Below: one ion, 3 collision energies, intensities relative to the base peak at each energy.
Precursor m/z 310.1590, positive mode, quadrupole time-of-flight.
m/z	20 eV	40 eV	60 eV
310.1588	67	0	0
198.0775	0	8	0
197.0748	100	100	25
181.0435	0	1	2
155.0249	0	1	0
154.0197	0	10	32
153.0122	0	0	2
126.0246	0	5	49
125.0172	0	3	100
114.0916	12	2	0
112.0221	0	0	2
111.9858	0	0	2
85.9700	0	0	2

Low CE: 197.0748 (C9H13N2OS+) most intense. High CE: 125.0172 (C5H5N2S+) most intense.
Adduct	[M+H]+
Formula	C15H23N3O2S
Smiles	Cc1nc(CC(C)C)c(NC(=O)N2C3CCC2COC3)s1
Name	N-[2-methyl-4-(2-methylpropyl)-1,3-thiazol-5-yl]-3-oxa-8-azabicyclo[3.2.1]octane-8-carboxamide
